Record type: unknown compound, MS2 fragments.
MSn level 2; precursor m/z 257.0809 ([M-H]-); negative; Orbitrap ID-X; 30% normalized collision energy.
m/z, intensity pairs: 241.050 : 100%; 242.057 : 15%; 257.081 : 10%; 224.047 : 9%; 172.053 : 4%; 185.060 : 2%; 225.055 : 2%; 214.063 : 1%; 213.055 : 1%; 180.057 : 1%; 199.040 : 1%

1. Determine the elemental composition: C15H14O4
2. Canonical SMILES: COc1cc(C=Cc2cc(O)cc(O)c2)ccc1O
3. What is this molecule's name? Isorhapontigenin
4. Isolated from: Picea glauca, Gnetum parvifolium, Gnetum klossii, Gnetum pendulum and others
